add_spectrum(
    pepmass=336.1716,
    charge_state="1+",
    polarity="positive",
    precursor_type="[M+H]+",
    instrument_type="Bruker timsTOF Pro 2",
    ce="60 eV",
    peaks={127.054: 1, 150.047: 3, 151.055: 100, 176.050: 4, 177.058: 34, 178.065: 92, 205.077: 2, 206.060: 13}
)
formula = C20H21N3O2
smiles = CNC(=O)C(C)(C)CNC(=O)c1ccccc1-c1ccccc1C#N
name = 3-({2'-cyano-[1,1'-biphenyl]-2-yl}formamido)-N,2,2-trimethylpropanamide
